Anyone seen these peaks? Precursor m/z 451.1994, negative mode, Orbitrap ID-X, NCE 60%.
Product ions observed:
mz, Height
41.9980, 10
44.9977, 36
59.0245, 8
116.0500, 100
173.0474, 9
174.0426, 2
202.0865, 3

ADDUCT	[M+HCOO]-
NEUTRAL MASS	406.2005
FORMULA	C23H26N4O3
DIAGNOSTIC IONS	41.9980 = cyanate
RDBE	13
GROUPS	lactam, urea, benzene ring, indole
SMILES	CCOc1ccc(N2CC(NC(=O)NCCn3ccc4ccccc43)CC2=O)cc1
